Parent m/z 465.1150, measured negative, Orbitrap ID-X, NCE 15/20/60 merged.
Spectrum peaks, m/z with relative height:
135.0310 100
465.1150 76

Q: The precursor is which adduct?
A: [M+Cl]-
Q: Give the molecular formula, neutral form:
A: C24H19FN4O3
Q: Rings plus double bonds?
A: 17
Q: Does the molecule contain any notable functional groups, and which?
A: amide, urea, benzene ring, aryl fluoride
Q: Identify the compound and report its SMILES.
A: NC(=O)Nc1ccc(CNC(=O)c2ccccc2-c2ncc(-c3ccc(F)cc3)o2)cc1
